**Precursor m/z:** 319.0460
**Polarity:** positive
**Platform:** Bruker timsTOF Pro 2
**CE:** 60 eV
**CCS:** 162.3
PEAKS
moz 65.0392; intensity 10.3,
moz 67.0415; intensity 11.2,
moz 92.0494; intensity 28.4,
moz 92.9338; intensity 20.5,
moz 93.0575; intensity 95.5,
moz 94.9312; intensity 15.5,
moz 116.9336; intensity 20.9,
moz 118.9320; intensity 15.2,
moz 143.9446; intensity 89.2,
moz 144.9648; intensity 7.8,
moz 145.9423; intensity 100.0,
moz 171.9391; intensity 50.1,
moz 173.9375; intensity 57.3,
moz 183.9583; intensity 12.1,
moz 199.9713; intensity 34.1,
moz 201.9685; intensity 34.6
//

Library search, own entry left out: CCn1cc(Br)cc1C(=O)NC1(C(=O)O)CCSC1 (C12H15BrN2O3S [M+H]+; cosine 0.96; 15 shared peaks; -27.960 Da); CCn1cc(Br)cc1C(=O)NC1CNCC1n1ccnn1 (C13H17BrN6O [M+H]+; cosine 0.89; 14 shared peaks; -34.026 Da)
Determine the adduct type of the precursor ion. [M+H]+
What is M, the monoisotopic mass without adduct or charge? 318.0379
What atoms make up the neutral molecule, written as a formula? C12H16BrFN2O2
What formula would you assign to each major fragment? 171.9391 C5H3BrNO+, 143.9446 C4H3BrN+, 93.0575 C6H7N+
Identify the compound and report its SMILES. CCn1cc(Br)cc1C(=O)N1CC(F)CC1CO
Identify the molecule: [(2S,4S)-1-(4-bromo-1-ethyl-1H-pyrrole-2-carbonyl)-4-fluoropyrrolidin-2-yl]methanol
